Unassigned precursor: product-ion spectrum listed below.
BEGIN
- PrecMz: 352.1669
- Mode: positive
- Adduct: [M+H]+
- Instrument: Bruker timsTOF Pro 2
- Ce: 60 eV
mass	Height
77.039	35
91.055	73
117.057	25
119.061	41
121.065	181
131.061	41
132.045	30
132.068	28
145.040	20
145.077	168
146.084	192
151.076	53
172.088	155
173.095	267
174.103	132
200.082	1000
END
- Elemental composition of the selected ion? C20H22N3O3+
- Determine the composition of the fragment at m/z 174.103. C10H12N3+
- Formula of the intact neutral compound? C20H21N3O3
- What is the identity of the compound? 2-(2,4-dimethoxyphenyl)-N-[3-(1-methyl-1H-imidazol-2-yl)phenyl]acetamide
- Proposed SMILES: COc1ccc(CC(=O)Nc2cccc(-c3nccn3C)c2)c(OC)c1
